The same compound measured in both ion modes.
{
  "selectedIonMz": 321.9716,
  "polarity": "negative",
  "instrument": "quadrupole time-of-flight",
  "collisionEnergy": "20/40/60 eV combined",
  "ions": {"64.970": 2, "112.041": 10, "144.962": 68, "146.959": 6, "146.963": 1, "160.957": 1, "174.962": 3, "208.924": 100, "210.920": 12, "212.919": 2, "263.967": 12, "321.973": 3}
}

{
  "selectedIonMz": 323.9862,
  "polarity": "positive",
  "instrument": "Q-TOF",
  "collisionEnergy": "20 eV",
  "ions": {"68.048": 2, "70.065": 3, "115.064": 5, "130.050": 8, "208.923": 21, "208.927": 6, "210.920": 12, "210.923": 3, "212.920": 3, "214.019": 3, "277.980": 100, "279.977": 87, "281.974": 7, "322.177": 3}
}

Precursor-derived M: 322.9789 from 321.9716 as [M-H]-; 322.9789 from 323.9862 as [M+H]+.
Q: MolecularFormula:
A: C11H11Cl2NO4S
Q: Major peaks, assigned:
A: from the [M-H]- precursor, 263.967 C9H8Cl2NO2S-, 208.924 C6H3Cl2O2S-, 174.962 C6H4ClO2S-, 144.962 C6H3Cl2-, 112.041 C5H6NO2-
Q: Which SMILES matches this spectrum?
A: c1(Cl)c(Cl)cccc1S(=O)(=O)N(CC=C)CC(=O)O
